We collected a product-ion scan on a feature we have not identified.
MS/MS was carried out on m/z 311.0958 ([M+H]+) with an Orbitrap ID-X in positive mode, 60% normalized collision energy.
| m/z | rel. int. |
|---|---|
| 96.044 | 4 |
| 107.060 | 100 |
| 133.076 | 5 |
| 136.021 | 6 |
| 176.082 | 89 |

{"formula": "C16H14N4OS", "smiles": "O=C(NC1CN(c2ccccn2)C1)c1nc2ccccc2s1", "name": "N-[1-(pyridin-2-yl)azetidin-3-yl]-1,3-benzothiazole-2-carboxamide"}
